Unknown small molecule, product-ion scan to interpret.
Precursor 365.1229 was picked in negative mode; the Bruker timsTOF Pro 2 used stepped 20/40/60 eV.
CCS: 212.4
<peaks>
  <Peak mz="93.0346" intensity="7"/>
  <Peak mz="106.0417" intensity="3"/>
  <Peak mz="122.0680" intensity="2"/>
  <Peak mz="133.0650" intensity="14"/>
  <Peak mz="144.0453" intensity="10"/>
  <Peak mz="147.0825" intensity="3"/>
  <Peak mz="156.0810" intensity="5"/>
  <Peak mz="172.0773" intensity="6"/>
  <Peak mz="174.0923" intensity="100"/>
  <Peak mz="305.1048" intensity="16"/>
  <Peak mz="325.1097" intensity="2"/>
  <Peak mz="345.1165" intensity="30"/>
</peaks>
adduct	[M-H]-
neutral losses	FH (hydrogen fluoride) to 345.1165
formula	C17H17F3N4O2
smiles	c12ccccc1oc(C(C)N(C)C(=O)Nc1cnn(CC(F)(F)F)c1)c2
name	1-[1-(1-benzofuran-2-yl)ethyl]-1-methyl-3-[1-(2,2,2-trifluoroethyl)-1H-pyrazol-4-yl]urea
